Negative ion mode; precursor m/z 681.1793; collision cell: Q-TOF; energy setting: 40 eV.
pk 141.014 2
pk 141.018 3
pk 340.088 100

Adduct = [2M-H]-
Formula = C16H15N5O2S
Smiles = CC(=O)Nc1nc(C(=O)Nc2cccc(Cn3ccnc3)c2)cs1
Name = 2-acetamido-N-{3-[(1H-imidazol-1-yl)methyl]phenyl}-1,3-thiazole-4-carboxamide
